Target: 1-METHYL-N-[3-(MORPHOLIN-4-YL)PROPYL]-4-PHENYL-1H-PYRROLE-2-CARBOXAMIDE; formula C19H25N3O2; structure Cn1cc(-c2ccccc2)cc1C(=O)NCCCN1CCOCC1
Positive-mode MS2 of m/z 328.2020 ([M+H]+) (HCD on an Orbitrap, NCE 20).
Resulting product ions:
m/z 328.202  100 | 171.113  66 | 241.134  45 | 184.076  9 | 119.085  3.
